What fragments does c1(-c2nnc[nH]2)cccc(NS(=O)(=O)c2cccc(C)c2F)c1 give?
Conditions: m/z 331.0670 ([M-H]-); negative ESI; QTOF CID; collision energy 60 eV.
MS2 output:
218.084(130); 205.077(566); 204.069(198); 190.067(55); 169.052(56); 158.059(600); 157.052(572) (C8H5N4-); 154.997(86) (C7H4FOS-); 132.044(115); 131.049(1000); 129.045(85); 127.002(92) (C6H4FS-); 117.045(128); 115.029(140); 104.050(53); 103.042(215)
